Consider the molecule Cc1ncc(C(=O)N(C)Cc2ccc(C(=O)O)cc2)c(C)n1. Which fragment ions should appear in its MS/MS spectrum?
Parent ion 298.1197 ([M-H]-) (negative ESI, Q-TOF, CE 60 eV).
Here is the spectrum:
mz rel_int Ion
105.046 2 C6H5N2-
106.053 23
107.060 100 C6H7N2-
147.043 3 C9H7O2-
148.051 2 C7H6N3O-
162.067 6 C8H8N3O-
